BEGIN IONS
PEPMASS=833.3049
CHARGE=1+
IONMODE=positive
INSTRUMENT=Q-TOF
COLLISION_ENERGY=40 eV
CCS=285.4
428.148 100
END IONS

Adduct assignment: [2M+Na]+. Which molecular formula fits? C24H23NO5. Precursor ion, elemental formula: C48H46N2NaO10+. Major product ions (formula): 428.148 C24H23NNaO5+.
